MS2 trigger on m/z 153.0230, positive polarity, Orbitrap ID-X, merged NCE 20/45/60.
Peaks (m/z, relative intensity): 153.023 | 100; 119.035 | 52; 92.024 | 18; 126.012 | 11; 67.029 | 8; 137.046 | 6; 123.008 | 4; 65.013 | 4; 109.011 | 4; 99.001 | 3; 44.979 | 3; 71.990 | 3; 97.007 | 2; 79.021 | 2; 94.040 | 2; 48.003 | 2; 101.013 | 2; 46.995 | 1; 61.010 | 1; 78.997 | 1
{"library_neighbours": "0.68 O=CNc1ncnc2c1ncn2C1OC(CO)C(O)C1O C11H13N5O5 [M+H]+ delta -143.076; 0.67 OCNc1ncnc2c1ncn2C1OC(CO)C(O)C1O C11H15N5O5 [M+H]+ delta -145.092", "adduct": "[M+H]+", "formula": "C5H4N4S", "fragments": "119.035 C5H3N4+", "rdbe": "6", "smiles": "Sc1ncnc2nc[nH]c12", "name": "mercaptopurine"}
